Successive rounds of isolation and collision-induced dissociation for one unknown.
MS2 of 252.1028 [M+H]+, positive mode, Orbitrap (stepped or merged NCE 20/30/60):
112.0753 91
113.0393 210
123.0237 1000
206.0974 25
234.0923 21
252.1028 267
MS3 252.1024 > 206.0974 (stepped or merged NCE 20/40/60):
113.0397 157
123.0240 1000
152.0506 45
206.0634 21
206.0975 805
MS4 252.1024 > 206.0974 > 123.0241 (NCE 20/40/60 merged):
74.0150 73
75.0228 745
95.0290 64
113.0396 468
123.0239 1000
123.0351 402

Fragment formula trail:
C13H15FNO3+ -(CH2O2)-> C12H13FNO+ -(C5H9N)-> C7H4FO+
Question: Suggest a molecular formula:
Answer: C13H14FNO3
Question: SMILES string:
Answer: O=C(O)C1CCN(C(=O)c2ccc(F)cc2)CC1
